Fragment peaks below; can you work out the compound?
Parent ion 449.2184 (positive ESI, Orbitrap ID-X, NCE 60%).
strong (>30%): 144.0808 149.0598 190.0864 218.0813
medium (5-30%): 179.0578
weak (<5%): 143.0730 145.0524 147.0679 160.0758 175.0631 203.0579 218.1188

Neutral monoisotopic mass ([M+H]+): 449.2184 - 1.0073 = 448.2111 Da
83 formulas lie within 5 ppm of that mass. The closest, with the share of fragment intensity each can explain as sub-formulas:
C25H28N4O4 +0.2 ppm, 99%
C15H26F2N10O4 +1.0 ppm, 100%
C18H28N10O2S -1.4 ppm, 100%
Equal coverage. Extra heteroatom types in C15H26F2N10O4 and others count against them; C25H28N4O4 stands (+0.2 ppm, RDBE 14).
Diagnostic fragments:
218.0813 C12H12NO3+, loss of C13H17N3O
190.0864 C11H12NO2+, loss of C14H17N3O2
175.0631 C10H9NO2+, loss of C15H20N3O2
160.0758 C10H10NO+, loss of C15H19N3O3
147.0679 C9H9NO+, loss of C16H20N3O3
145.0524 C9H7NO+, loss of C16H22N3O3
144.0808 C10H10N+, loss of C15H19N3O4
Answer: C25H28N4O4, COc1ccc(OC)c2c1cc(C(=O)NC(C)C(=O)NCCc1c[nH]c3ccccc13)n2C
